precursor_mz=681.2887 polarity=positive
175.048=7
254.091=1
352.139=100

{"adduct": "[2M+Na]+", "neutral_mass": "329.1488", "formula": "C16H19N5O3", "fragments": "352.139 C16H19N5NaO3+; 175.048 C7H8N2NaO2+", "smiles": "n1oc(C)cc1NC(=O)CCn1nc(CC)c(CC)c(C#N)c1=O", "instrument": "Bruker timsTOF Pro 2", "collision_energy": "stepped 20/40/60 eV", "ccs": "246.1"}
